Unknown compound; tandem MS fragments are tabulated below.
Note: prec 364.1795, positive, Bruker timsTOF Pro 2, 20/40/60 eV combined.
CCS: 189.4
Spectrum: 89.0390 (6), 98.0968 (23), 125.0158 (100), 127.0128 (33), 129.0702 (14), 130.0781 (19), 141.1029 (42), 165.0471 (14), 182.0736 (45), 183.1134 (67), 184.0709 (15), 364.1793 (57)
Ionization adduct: [M+H]+. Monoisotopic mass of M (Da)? 363.1714. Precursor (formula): C19H27ClN3O2+. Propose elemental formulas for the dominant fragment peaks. 183.1134 C9H15N2O2+; 182.0736 C10H13ClN+; 125.0158 C7H6Cl+. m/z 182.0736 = C10H13ClN+. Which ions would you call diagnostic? 125.0158 = chlorobenzyl. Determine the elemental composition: C19H26ClN3O2. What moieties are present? amide; urea; benzene ring; piperidine; aryl chloride. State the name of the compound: N-[(1-acetylpiperidin-4-yl)methyl]-3-[(2-chlorophenyl)methyl]azetidine-1-carboxamide. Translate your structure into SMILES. CC(=O)N1CCC(CNC(=O)N2CC(Cc3ccccc3Cl)C2)CC1.
